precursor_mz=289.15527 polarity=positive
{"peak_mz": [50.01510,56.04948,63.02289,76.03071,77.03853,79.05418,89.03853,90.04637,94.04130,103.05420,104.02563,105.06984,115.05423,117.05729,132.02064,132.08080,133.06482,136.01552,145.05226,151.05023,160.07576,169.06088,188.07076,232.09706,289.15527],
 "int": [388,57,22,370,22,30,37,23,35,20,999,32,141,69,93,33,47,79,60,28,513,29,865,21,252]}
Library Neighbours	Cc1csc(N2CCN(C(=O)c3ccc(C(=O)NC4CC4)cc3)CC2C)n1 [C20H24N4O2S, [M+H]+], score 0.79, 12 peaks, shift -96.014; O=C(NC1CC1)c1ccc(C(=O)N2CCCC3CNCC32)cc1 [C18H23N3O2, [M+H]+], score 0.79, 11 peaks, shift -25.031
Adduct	[M+H]+
Formula	C16H20N2O3
Fragments	188.07076 C11H10NO2+, 160.07576 C10H10NO+, 104.02563 C7H4O+
Smiles	COC1CCN(C(=O)c2ccc(C(=O)NC3CC3)cc2)C1
Instrument	Orbitrap ID-X, MSn scans merged into one pseudo-MS2
Collision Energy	NCE 20/30/40/60 merged
